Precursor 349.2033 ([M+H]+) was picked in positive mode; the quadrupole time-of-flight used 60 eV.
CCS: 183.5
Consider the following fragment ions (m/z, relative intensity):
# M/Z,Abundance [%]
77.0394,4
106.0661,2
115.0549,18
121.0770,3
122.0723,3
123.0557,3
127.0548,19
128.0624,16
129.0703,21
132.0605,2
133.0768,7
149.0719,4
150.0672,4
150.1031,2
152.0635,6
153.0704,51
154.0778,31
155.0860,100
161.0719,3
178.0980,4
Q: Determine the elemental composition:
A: C21H24N4O
Q: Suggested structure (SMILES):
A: CC(NC(=O)c1c[nH]nc1C1CCCNC1)c1cccc2ccccc12
